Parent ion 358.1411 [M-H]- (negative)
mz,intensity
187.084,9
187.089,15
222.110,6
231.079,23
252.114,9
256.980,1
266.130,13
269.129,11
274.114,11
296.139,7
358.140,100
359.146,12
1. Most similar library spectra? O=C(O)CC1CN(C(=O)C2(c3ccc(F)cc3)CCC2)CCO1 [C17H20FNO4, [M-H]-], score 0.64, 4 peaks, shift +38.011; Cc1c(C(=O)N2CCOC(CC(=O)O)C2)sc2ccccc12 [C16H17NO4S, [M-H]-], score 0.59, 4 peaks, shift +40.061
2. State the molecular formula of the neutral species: C18H21N3O5
3. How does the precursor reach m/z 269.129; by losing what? C2H3NO3
4. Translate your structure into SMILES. CC(C)c1noc(-c2ccccc2C(=O)N2CCOC(CC(=O)O)C2)n1
5. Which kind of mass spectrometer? Bruker timsTOF Pro 2
6. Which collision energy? 20 eV
7. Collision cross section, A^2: 196.0
